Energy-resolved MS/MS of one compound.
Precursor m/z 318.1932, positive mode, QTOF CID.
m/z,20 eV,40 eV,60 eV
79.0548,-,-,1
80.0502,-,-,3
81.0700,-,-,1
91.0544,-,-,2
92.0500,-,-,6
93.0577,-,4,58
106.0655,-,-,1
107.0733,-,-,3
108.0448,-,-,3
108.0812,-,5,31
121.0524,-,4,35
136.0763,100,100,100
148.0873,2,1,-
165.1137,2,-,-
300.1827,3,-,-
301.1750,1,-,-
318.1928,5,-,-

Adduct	[M+H]+
Fragments	136.0763 C8H10NO+; 108.0812 C7H10N+; 93.0577 C6H7N+
Formula	C16H23N5O2
Smiles	CCc1c(C(=O)NCC2CC(c3nnc[nH]3)CC2O)ccn1C
